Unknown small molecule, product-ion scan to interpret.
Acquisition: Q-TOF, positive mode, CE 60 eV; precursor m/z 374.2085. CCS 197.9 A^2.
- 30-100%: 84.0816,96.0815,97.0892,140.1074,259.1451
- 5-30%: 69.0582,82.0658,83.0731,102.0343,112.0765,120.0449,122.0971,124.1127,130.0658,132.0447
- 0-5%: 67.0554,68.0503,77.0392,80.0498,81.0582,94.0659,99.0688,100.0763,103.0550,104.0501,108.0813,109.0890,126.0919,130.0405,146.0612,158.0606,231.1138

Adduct [M+H]+ -> M = 374.2085 - 1.0073 = 373.2012 Da
At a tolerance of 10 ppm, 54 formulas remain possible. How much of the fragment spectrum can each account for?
C13H27N9O2S +1.0 ppm, 94%
C20H27N3O4 +2.9 ppm, 96%
C18H24FN7O -3.8 ppm, 95%
C14H28N7O3P +5.6 ppm, 95%
C13H24FN9O3 +7.0 ppm, 94%
Result: C20H27N3O4 (+2.9 ppm, RDBE 9). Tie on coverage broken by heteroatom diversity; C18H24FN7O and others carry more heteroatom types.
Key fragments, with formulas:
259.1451 C15H19N2O2+, loss of C5H9NO2
140.1074 C8H14NO+, loss of C12H14N2O3
124.1127 C8H14N+, loss of C12H14N2O4
122.0971 C8H12N+, loss of C12H16N2O4
97.0892 C6H11N+, loss of C14H17N2O4
96.0815 C6H10N+, loss of C14H18N2O4
84.0816 C5H10N+, loss of C15H18N2O4; tetrahydropyridinium (piperidine type)
Candidate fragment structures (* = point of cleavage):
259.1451 *C1CCCCN1CC(O)COc1ccc(C#N)cc1
140.1074 *CC(O)CN1CCCCC1*
97.0892 *CN1CCCCC1*
96.0815 *CN1CCCCC1*
Formula C20H27N3O4 - structure N#Cc1ccc(OCC(O)CN2CCCCC2C(=O)N2CCOCC2)cc1.
